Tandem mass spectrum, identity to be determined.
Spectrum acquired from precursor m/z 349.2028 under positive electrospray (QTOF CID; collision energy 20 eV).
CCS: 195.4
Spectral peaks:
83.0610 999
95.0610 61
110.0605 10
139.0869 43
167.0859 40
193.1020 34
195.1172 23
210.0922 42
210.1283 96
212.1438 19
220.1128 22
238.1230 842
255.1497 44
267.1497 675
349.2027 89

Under [M+H]+, neutral M equals 349.2028 - 1.0073 = 348.1955 Da.
My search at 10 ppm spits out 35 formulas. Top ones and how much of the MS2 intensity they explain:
C13H26ClFN8 +0.6 ppm, 59%
C21H24N4O +1.5 ppm, 64%
C11H22F2N10O +2.6 ppm, 61%
C13H28N6O3S +3.3 ppm, 55%
C14H29N4O4P +8.3 ppm, 63%
Top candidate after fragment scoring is C21H24N4O at +1.5 ppm with RDBE 12.
What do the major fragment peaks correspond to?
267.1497 C17H19N2O+, loss of C4H6N2
255.1497 C16H19N2O+, loss of C5H6N2
238.1230 C16H16NO+, loss of C5H9N3
210.1283 C15H16N+, loss of C6H9N3O
139.0869 C7H11N2O+, loss of C14H14N2
95.0610 C5H7N2+, loss of C16H18N2O
83.0610 C4H7N2+, loss of C17H18N2O
The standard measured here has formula C21H24N4O and structure Cc1n[nH]cc1CNC(=O)N1CCC(c2cccc3ccccc23)CC1.
